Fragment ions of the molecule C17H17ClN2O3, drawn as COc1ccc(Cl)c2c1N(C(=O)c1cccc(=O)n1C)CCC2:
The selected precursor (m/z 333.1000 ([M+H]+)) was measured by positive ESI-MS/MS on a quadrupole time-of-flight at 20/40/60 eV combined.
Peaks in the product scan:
faint, below 5% | 232.0512
moderate, 5-30% | 81.0576 133.0528 136.0397 146.0605 160.0762 166.0060 182.0373 194.0373 196.0167 196.0397 197.0585 260.0476
intense, above 30% of base peak | 108.0449 333.1009
